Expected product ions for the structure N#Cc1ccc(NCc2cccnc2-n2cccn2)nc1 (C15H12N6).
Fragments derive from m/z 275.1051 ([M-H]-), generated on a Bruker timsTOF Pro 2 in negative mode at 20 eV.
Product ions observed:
strong, 30-100%: 67.0305 117.0457 207.0674 275.1060
medium, 5-30%: 118.0437 142.0408
weak, 0-5%: 258.0811
